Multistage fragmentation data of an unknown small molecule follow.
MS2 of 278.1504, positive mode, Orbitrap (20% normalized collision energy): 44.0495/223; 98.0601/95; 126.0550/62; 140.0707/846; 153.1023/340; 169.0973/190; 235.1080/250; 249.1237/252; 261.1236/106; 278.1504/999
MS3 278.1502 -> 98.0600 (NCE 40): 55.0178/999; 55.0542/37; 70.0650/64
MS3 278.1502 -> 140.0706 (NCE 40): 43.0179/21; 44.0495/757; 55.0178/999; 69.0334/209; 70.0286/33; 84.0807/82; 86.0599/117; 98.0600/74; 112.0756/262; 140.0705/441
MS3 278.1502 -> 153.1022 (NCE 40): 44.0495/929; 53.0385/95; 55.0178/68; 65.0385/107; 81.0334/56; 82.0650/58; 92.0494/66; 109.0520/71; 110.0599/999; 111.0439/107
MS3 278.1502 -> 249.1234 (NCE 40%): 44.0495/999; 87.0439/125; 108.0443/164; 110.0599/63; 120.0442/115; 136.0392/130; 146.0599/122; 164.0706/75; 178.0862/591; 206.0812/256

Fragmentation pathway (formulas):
C14H20N3O3+ -(C9H12N2O2)-> C5H8NO+
C14H20N3O3+ -(C6H7NO2)-> C8H13N2O+
C14H20N3O3+ -(CH3N)-> C13H17N2O3+
{"adduct": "[M+H]+", "formula": "C14H19N3O3", "smiles": "NCCOc1ccc(NC(=O)C2CCC(=O)NC2)cc1"}
